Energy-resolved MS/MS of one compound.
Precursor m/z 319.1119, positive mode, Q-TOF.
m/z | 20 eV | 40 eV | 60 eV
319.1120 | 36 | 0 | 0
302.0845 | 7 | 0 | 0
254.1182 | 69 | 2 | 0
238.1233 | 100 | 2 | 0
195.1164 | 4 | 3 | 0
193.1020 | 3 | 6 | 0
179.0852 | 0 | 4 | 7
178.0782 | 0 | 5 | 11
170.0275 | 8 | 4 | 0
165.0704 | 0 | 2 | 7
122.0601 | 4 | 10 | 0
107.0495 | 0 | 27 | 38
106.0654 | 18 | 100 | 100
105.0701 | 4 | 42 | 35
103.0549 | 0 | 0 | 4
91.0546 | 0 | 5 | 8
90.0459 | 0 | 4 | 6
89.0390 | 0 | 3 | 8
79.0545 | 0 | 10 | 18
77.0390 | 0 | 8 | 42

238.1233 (C16H16NO+) rules the low-energy spectrum, and 106.0654 (C7H8N+) rules the high-energy one.
Adduct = [M+H]+
Formula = C16H18N2O3S
Name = 2-(2-methylphenyl)-N-[(4-sulfamoylphenyl)methyl]acetamide
Smiles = Cc1ccccc1CC(=O)NCc1ccc(S(N)(=O)=O)cc1
